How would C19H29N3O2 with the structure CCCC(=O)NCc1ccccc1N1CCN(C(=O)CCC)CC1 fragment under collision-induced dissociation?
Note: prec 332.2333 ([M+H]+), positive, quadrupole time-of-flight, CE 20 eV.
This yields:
**> 30 %** 233.165 [C14H21N2O+] 245.165 [C15H21N2O+] 332.234 [C19H30N3O2+]
**5–30 %** 163.124 [C10H15N2+] 175.124 [C11H15N2+] 262.192 [C15H24N3O+]
**≤ 5 %** 174.116 [C11H14N2+]
Collision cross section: 184.3
